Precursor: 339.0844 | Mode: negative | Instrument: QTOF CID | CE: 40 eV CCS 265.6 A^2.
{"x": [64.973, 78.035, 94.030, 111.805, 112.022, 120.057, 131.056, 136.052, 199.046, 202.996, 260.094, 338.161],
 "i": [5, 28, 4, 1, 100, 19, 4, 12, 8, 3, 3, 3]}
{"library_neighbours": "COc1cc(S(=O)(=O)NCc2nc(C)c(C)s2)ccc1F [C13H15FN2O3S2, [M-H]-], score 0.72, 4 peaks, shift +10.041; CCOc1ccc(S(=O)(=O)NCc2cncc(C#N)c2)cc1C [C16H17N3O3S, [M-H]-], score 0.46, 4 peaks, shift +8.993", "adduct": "[M-H]-", "neutral_mass": "340.0915", "formula": "C15H20N2O3S2", "fragments": "120.057 C8H8O-, 112.022 C5H6NS-", "rdbe": "7", "smiles": "COc1c(C)cc(S(=O)(=O)NCc2nc(C)c(C)s2)cc1C"}
